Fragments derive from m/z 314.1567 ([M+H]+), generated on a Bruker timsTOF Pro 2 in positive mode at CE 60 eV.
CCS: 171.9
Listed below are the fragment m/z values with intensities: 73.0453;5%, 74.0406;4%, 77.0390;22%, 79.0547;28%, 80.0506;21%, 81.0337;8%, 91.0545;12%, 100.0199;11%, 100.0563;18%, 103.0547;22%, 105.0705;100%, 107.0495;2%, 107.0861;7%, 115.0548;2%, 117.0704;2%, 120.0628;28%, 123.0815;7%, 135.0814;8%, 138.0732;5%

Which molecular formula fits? C16H21F2NO3
Structure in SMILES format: Cc1ccc(OCCC(=O)N2CC(F)(F)CC2CO)cc1C
